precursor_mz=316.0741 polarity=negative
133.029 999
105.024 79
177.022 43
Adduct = [M-H]-
Candidate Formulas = C15H12FN3O4 (+0.6 ppm), C16H16NO4P (-1.0 ppm), C18H11F4N (-4.4 ppm), C23H11NO (-8.5 ppm); 62 CHNOPSFCl formulas within 10 ppm
Formula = C15H12FN3O4
Fragments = 133.029 C8H5O2-
Smiles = COc1ccc(COC(=O)c2ccc3n[nH]c(=O)n3c2)cc1F
Name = (3-fluoro-4-methoxyphenyl)methyl 3-oxo-2H,3H-[1,2,4]triazolo[4,3-a]pyridine-6-carboxylate
Instrument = Bruker timsTOF Pro 2
Collision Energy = 40 eV
Ccs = 180.9
